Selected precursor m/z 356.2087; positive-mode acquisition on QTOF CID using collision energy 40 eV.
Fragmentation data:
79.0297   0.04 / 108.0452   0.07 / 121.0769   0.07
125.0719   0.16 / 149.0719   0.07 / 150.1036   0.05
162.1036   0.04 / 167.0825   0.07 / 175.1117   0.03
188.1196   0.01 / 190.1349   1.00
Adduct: [M+H]+
Formula: C19H25N5O2
Smiles: CC(=O)NCc1cc(OC2CCN(c3ccnc(C(C)C)n3)C2)ccn1
